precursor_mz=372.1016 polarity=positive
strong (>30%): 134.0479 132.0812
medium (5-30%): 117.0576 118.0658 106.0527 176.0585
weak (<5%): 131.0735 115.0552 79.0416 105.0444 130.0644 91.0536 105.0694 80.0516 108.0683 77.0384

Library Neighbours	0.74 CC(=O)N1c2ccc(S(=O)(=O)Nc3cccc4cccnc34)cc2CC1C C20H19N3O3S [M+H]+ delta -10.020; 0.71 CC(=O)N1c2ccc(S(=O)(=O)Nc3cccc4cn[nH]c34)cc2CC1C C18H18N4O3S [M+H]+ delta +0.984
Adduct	[M+H]+
Candidate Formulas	C9H16F6N5O2P (-0.7 ppm), C18H17N3O4S (+0.9 ppm), C20H18ClNO4 (+5.1 ppm); 122 CHNOPSFCl formulas within 10 ppm
Formula	C18H17N3O4S
Precursor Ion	C18H18N3O4S+
Smiles	O=C1CC(=O)Nc2cc(S(=O)(=O)N3CCCc4ccccc43)ccc2N1
Instrument	Bruker timsTOF Pro 2
Collision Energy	60 eV
Ccs	189.5
